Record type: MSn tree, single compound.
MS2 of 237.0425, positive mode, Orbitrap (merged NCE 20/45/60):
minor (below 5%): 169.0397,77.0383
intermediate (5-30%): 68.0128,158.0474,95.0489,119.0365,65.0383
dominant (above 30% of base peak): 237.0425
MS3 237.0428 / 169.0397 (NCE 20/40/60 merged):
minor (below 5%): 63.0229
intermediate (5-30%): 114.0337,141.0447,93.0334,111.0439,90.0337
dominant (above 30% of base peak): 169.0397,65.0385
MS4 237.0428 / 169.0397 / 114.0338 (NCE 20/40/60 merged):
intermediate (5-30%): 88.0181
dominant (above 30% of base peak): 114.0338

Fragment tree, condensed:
C11H10ClN2O2+, minus CH5ClO gives C10H5N2O+, minus C2HNO gives C8H4N+
{"adduct": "[M+H]+", "formula": "C11H9ClN2O2", "smiles": "COc1cc(Cl)nn(-c2ccccc2)c1=O"}
